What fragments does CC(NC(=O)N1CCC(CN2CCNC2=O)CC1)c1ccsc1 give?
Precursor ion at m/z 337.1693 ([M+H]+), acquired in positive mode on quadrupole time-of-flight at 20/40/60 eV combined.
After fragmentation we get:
s, above 30% of base peak: 99.0557, 111.0268, 210.1242, 227.1508
m, 5-30%: 77.0386, 98.0969, 167.1181
w, below 5%: 70.0292, 87.0553, 113.0219, 153.0107, 184.1442
CCS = 174.8
